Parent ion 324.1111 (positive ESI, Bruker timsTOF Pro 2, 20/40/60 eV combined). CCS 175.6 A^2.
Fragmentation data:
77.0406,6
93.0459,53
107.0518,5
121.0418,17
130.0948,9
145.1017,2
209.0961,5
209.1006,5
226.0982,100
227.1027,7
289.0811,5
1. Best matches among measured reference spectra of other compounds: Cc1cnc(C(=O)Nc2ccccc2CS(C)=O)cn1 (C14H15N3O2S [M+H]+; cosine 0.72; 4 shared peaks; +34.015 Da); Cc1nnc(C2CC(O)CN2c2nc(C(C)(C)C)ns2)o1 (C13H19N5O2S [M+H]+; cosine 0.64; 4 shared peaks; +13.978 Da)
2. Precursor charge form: [M+NH4]+
3. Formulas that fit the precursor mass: C13H14N4O3S (-4.5 ppm), C9H15F4N2O3P (+5.3 ppm), C10H21ClFO5P (-8.6 ppm); 68 CHNOPSFCl formulas within 10 ppm
4. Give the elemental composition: C13H14N4O3S
5. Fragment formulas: 226.0982 C13H12N3O+; 93.0459 C5H5N2+
6. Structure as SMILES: Cc1cnc(C(=O)Nc2ccc(CS(N)(=O)=O)cc2)cn1
7. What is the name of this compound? 5-methyl-N-[4-(sulfamoylmethyl)phenyl]pyrazine-2-carboxamide
